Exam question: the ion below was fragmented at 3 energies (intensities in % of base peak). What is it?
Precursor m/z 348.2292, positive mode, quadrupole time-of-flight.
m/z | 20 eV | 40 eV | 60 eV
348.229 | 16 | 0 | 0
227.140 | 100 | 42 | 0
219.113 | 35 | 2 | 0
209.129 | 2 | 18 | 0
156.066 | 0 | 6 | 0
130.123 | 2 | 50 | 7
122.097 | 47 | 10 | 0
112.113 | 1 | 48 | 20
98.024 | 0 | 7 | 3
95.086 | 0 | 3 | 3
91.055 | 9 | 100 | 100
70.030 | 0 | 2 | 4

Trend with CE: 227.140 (C11H19N2O3+) dominant early, 91.055 (C7H7+) dominant late.
Q: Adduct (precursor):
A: [M+H]+
Q: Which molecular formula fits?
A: C19H29N3O3
Q: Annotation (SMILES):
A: CC1CN(C(=O)CCNC(=O)N(C)Cc2ccccc2)CC(C)(C)O1
Q: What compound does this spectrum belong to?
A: 1-benzyl-1-methyl-3-[3-oxo-3-(2,2,6-trimethylmorpholin-4-yl)propyl]urea
